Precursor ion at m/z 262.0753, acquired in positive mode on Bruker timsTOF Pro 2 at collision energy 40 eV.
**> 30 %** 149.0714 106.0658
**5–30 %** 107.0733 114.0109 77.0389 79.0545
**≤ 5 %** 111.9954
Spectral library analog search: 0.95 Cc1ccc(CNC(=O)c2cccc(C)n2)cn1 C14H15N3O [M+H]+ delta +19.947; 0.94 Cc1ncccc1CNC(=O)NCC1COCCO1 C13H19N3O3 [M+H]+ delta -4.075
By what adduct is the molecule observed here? [M+H]+
Q: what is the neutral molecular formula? C13H12ClN3O
What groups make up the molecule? amide; pyridine; aryl chloride
Resolved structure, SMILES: Cc1ccc(CNC(=O)c2cc(Cl)ccn2)cn1
Compound: 4-chloro-N-[(6-methylpyridin-3-yl)methyl]pyridine-2-carboxamide
